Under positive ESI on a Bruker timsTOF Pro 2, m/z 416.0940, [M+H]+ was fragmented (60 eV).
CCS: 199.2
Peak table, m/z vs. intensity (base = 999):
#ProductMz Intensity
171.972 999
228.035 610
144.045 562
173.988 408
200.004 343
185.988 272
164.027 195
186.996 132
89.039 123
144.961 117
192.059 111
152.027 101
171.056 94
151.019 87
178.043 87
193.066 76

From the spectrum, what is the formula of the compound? C21H19Cl2N3O2
Substructures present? amide, aniline nitrogen, benzene ring, pyridine, piperidine, aryl chloride
Annotated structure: O=C(NC1CCCN(c2ccc(Cl)cc2Cl)C1)c1cc2ccccc2c(=O)[nH]1
